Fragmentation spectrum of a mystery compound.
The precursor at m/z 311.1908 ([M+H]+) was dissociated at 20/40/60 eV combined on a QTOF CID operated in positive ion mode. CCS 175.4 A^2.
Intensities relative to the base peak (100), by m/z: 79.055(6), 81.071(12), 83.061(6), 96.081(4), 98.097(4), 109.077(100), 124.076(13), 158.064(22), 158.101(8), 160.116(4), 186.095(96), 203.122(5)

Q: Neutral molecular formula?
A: C15H26N4OS
Q: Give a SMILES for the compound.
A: C1CCCC(SCC)CN1C(=O)NC(C)c1cnn(C)c1
